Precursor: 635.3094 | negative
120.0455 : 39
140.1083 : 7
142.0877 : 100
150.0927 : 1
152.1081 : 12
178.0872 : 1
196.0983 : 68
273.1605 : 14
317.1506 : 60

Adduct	[2M-H]-
Neutral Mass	318.1580
Formula	C17H22N2O4
Groups	carboxylic acid, amide, benzene ring
Smiles	OC(=O)C1(NC(=O)CCNC(=O)c2ccccc2)CCCCC1
Name	1-[3-(phenylformamido)propanamido]cyclohexane-1-carboxylic acid
Instrument	Bruker timsTOF Pro 2
Collision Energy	60 eV
Ccs	244.8
